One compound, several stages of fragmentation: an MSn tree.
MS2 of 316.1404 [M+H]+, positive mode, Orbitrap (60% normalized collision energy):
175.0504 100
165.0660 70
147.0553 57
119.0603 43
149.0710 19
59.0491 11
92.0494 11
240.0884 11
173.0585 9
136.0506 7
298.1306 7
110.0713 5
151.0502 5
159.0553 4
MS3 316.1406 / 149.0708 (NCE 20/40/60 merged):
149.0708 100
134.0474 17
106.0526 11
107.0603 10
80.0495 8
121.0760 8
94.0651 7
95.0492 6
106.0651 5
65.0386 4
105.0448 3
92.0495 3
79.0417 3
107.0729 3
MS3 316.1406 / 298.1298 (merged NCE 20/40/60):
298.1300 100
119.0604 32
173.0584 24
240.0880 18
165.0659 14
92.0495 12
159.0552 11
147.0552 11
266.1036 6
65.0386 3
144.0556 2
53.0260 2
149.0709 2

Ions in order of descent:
C15H18N5O3+, minus C7H9N3O2 gives C8H9N2O+
C15H18N5O3+, minus H2O gives C15H16N5O2+
{"formula": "C15H17N5O3", "smiles": "COCCn1ccc(NC(=O)c2ccc3c(c2)[nH]c(=O)n3C)n1"}
